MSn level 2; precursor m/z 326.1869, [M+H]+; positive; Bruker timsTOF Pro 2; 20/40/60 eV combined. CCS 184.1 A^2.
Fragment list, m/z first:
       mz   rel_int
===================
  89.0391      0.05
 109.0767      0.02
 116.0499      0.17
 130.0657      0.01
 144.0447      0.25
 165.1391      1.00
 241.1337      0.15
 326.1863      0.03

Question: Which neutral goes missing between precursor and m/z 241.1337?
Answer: C4H7NO
Question: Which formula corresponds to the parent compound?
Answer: C19H23N3O2
Question: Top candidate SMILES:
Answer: N#CCc1ccc(C(=O)N2CCCCC2CN2CCCC2=O)cc1
